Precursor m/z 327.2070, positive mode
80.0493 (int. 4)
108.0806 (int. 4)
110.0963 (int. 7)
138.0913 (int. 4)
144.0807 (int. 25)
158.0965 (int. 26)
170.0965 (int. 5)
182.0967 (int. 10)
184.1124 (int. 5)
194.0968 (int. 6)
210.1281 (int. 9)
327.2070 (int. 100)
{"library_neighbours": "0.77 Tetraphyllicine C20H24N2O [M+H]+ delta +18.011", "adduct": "[M+H]+", "candidate_formulas": "C12H28ClFN6O (0.0 ppm), C11H28FN6O2P (+0.6 ppm), C20H26N2O2 (+0.9 ppm), C15H27ClN6 (+3.5 ppm); 15 CHNOPSFCl formulas within 5 ppm", "formula": "C20H26N2O2", "fragments": "210.1281 C15H16N+, 194.0968 C14H12N+, 184.1124 C13H14N+, 182.0967 C13H12N+, 170.0965 C12H12N+, 158.0965 C11H12N+, 144.0807 C10H10N+, 108.0806 C7H10N+", "class": "Ajmaline-sarpagine alkaloids", "groups": "alcohol, tertiary amine, aniline nitrogen, benzene ring, piperidine", "name": "(+)-Ajmaline", "smiles": "c1cccc2c1C13CC4C(C5CC(C1N2C)N4C(O)C5CC)C3O", "reported_from": "Rauvolfia serpentina, Rauvolfia volkensii, Rauvolfia verticillata, Rauvolfia yunnanensis and others", "instrument": "Orbitrap ID-X", "collision_energy": "merged NCE 20/60"}
